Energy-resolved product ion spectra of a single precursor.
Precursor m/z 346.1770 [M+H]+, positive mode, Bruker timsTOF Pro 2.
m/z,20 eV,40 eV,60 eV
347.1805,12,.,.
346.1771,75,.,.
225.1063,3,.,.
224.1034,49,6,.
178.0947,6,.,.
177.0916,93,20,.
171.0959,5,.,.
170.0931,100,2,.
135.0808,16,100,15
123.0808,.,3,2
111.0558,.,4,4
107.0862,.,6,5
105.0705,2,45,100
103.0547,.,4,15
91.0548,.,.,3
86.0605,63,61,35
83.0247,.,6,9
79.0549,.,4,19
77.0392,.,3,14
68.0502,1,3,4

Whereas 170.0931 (C7H12N3O2+) is the most intense fragment under gentle conditions, 105.0705 (C8H9+) prevails under harsh ones.
FRAGMENTS	224.1034 C10H14N3O3+, 177.0916 C11H13O2+, 170.0931 C7H12N3O2+, 135.0808 C9H11O+, 105.0705 C8H9+, 103.0547 C8H7+, 86.0605 C4H8NO+, 79.0549 C6H7+
FORMULA	C18H23N3O4
SMILES	Cc1ccc(OCCC(=O)N2CC(O)CC2c2nc(C)no2)c(C)c1
